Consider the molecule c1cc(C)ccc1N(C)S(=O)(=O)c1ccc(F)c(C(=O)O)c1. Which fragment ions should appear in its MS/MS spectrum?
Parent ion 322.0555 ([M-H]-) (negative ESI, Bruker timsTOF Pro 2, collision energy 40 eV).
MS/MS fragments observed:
strong (>30%): 120.0813
medium (5-30%): 94.0211 108.0210 92.0264 155.9894
CCS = 238.8
